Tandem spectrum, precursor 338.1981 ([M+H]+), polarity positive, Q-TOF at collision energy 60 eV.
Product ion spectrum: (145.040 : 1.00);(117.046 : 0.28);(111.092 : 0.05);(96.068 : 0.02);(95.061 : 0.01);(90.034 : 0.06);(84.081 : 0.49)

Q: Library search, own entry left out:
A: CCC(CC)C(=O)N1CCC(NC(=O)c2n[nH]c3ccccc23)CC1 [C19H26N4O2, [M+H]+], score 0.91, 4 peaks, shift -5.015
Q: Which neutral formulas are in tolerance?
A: C19H23N5O (+1.7 ppm), C14H29FN3O3P (-6.6 ppm), C13H28ClN5O3 (+8.2 ppm); 23 CHNOPSFCl formulas within 10 ppm
Q: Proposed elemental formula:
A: C19H23N5O
Q: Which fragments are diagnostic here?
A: 84.081 = tetrahydropyridinium (piperidine type)
Q: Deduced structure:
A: CC(C)c1nccn1C1CCCN(C(=O)c2c[nH]c3ncccc23)C1
